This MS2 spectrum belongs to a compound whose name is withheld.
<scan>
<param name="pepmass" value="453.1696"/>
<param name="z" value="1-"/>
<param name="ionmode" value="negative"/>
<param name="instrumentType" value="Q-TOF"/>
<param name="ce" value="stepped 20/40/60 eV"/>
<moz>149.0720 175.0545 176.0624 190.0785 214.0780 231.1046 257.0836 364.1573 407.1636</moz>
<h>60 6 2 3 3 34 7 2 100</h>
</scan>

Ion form [M+HCOO]-; neutral M computed as 453.1696 - 44.9982 = 408.1714.
Accurate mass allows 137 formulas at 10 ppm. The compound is C21H21FN6O2 (+1.0 ppm, 14 rings plus double bonds).
Formulas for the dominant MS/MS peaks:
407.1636 C21H20FN6O2-, loss of formic acid from the adduct (CH2O2)
231.1046 C12H12FN4-, loss of C10H10N2O4
214.0780 C12H9FN3-, loss of C10H13N3O4
149.0720 C8H9N2O-, loss of C14H13FN4O3
Structural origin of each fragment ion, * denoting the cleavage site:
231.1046 *NC1CCc2nnc(-c3ccc(F)cc3)n2C1
214.0780 *C1CCc2nnc(-c3ccc(F)cc3)n2C1
149.0720 *Nc1ccc(C)c(C(N)=O)c1
With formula C21H21FN6O2, the structure that explains the spectrum is Cc1ccc(NC(=O)NC2CCc3nnc(-c4ccc(F)cc4)n3C2)cc1C(N)=O.
